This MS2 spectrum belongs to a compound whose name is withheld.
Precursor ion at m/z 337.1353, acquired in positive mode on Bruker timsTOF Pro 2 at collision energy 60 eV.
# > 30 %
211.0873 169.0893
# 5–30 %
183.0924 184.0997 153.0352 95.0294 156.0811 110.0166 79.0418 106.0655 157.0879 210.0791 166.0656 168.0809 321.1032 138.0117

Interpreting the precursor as [M+H]+ gives M = 337.1353 - 1.0073, i.e. 336.1280 Da.
Taking C20H17FN2O2 from the 64 candidates at 10 ppm (+1.8 ppm error, RDBE 13).
Reading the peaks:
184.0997 C12H12N2+, loss of C8H6FO2
153.0352 C8H6FO2+, loss of C12H12N2
110.0166 C6H3FO+, loss of C14H15N2O
95.0294 C6H4F+, loss of C14H14N2O2
79.0418 C5H5N+, loss of C15H13FNO2
Name: 5-fluoro-2-methoxy-N-{4-[(pyridin-4-yl)methyl]phenyl}benzamide; Formula: C20H17FN2O2; SMILES: O(C)c1ccc(F)cc1C(=O)Nc1ccc(Cc2ccncc2)cc1
